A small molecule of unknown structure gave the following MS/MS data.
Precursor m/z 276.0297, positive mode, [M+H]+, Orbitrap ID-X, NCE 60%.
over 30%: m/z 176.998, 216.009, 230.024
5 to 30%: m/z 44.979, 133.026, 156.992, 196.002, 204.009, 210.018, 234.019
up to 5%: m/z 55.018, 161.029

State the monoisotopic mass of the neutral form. 275.0228. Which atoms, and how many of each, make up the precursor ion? C11H9F3NO2S+. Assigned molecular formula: C11H8F3NO2S. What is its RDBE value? 7. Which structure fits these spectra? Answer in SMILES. FC(F)(F)c1ccc2sc(CCC(=O)O)nc2c1.
